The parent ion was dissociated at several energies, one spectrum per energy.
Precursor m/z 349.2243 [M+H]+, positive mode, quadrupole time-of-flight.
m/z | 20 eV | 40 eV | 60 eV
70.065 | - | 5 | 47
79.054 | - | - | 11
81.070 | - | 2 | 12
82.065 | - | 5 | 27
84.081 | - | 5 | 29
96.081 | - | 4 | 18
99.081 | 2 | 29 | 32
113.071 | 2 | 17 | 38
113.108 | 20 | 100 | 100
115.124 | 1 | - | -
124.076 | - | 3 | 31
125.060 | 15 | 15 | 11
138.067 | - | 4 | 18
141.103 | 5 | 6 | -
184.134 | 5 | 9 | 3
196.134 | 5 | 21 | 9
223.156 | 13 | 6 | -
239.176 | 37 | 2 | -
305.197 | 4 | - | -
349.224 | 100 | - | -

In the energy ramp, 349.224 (C18H29N4O3+) starts as the base peak and 113.108 (C6H13N2+) ends as it.
FORMULA: C18H28N4O3
SMILES: CC1OCCCC1C(=O)N1CCCN(Cc2noc(C3CC3)n2)CC1
